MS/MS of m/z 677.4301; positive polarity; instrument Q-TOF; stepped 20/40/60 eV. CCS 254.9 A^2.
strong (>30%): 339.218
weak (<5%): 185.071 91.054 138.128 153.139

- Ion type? [2M+H]+
- Formula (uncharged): C20H26N4O
- Identify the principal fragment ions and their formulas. 339.218 C20H27N4O+, 185.071 C11H9N2O+, 91.054 C7H7+
- What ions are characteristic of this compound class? 91.054 = benzyl/tropylium
- Functional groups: amide; tertiary amine; benzene ring; piperidine; pyrrolidine; pyrazole
- Structural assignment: CN1CCCC2(CCN(C(=O)c3ccn(Cc4ccccc4)n3)C2)C1
